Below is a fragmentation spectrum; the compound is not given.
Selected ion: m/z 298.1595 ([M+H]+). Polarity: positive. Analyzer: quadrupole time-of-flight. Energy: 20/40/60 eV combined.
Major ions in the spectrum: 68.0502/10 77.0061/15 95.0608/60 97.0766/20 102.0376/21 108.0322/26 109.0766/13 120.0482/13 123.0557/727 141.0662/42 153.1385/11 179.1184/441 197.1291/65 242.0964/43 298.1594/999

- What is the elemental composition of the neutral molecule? C14H23N3O2S
- Putative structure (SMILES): CCc1c(C(=O)N2CC[S+]([O-])CC2)cnn1CC(C)C
